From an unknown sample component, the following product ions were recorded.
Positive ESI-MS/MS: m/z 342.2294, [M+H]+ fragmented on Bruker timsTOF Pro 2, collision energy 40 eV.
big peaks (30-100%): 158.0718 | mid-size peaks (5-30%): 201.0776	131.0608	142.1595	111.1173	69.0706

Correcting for [M+H]+, the parent compound comes out at 342.2294 - 1.0073 = 341.2221 Da.
How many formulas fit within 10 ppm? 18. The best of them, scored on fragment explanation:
C19H27N5O +1.7 ppm, 96%
C15H32FNO6 +2.2 ppm, 24%
C19H35NS2 +3.0 ppm, 29%
C14H27F4N5 +5.5 ppm, 11%
C18H31NO5 +5.6 ppm, 11%
C19H27N5O explains m/z 158.0718 as C9H8N3+, a fragment for which C19H35NS2 has no subformula.
Top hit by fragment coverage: C19H27N5O [+1.7 ppm, RDBE 9]
Explained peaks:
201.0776 C10H9N4O+, loss of C9H19N
158.0718 C9H8N3+, loss of C10H20N2O
142.1595 C9H20N+, loss of C10H8N4O
111.1173 C8H15+, loss of C11H13N5O
69.0706 C5H9+, loss of C14H19N5O
Rough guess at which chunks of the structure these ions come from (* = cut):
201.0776 *C(=O)NCc1ncnn1-c1ccccc1
158.0718 *Cc1ncnn1-c1ccccc1
142.1595 *N(C)C1CCC(C)(C)CC1
111.1173 *C1CCC(C)(C)CC1
So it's CN(C(=O)NCc1ncnn1-c1ccccc1)C1CCC(C)(C)CC1, which fits C19H27N5O.
